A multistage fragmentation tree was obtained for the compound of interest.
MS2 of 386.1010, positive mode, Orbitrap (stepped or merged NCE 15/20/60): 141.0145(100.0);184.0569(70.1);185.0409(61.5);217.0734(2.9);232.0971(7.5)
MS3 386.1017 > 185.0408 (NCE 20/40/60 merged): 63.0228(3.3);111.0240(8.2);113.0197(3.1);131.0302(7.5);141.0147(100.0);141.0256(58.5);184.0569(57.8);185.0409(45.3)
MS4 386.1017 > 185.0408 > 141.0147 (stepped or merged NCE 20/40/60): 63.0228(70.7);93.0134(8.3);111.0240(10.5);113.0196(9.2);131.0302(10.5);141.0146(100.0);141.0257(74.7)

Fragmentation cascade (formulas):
C18H16F4NO4+ -(C9H9F2NO2)-> C9H7F2O2+ -(C2H4O)-> C7H3F2O+
ADDUCT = [M+H]+
FORMULA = C18H15F4NO4
SMILES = O=C(NCCOCCOC(=O)c1ccc(F)c(F)c1)c1ccc(F)c(F)c1
